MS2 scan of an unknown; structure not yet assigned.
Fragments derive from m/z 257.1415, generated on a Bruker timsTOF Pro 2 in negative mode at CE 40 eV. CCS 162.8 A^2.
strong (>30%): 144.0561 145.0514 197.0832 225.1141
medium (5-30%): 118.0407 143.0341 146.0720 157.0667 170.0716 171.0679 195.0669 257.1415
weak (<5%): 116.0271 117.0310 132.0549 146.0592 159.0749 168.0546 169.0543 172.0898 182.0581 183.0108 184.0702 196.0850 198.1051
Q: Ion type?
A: [M-H]-
Q: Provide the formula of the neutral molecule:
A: C14H18N4O
Q: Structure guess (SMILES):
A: C1(OC)CCCCC1Nc1ccc2nccnc2n1
Q: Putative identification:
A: N-(2-methoxycyclohexyl)pyrido[2,3-b]pyrazin-6-amine
